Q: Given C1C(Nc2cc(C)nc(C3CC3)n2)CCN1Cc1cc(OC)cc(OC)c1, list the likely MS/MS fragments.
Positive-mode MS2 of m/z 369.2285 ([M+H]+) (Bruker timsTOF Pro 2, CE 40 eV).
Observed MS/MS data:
major [over 30%]: m/z 151.0760 [C9H11O2+]
moderate [5 to 30%]: m/z 135.0922 [C8H11N2+],150.1032 [C8H12N3+],176.1188 [C10H14N3+],190.1314,369.2295 [C21H29N4O2+]
minor [up to 5%]: m/z 91.0552 [C7H7+],121.0655 [C8H9O+],138.0681,218.1184 [C13H16NO2+],220.1340 [C13H18NO2+]
CCS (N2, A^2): 197.6
